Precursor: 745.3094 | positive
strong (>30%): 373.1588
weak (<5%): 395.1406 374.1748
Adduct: [2M+H]+
Formula: C20H24N2O3S
Instrument: Bruker timsTOF Pro 2
Collision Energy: 20 eV
Ccs: 275.2
